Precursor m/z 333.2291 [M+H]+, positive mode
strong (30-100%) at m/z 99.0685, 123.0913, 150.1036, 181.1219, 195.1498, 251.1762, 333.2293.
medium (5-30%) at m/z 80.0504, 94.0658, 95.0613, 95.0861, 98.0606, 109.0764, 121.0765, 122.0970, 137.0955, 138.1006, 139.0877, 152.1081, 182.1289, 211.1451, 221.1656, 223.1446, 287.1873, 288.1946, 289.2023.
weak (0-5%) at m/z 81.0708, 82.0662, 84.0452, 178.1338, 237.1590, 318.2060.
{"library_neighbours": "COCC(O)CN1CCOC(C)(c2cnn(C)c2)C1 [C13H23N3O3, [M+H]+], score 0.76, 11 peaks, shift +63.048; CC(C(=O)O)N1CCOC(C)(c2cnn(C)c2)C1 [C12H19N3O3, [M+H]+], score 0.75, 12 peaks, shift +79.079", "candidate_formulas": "C18H28N4O2 (+1.8 ppm), C17H33ClN2O2 (-3.7 ppm), C17H32O6 (+5.8 ppm); 16 CHNOPSFCl formulas within 10 ppm", "formula": "C18H28N4O2", "fragments": "251.1762 C14H23N2O2+; 195.1498 C11H19N2O+; 181.1219 C11H17O2+; 150.1036 C8H12N3+; 123.0913 C7H11N2+", "groups": "tertiary amine, nitrile, morpholine, pyrazole", "smiles": "Cn1cc(C2(C)CN(CCCC3(C#N)CCOCC3)CCO2)cn1", "instrument": "Bruker timsTOF Pro 2", "collision_energy": "40 eV", "ccs": "175.5"}
